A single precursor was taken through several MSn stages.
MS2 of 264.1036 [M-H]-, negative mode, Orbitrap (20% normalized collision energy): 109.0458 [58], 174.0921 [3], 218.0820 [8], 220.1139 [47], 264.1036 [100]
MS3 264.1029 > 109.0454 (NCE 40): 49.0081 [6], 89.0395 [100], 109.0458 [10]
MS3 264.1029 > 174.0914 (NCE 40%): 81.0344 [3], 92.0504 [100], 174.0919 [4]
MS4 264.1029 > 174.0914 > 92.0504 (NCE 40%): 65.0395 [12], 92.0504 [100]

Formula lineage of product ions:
C14H15FNO3- -(C7H9NO3)-> C7H6F-
C14H15FNO3- -(C3H3FO2)-> C11H12NO- -(C5H6O)-> C6H6N-
{"formula": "C14H16FNO3", "smiles": "Cc1ccc(C(=O)N2CCC(C)(C(=O)O)C2)c(F)c1"}
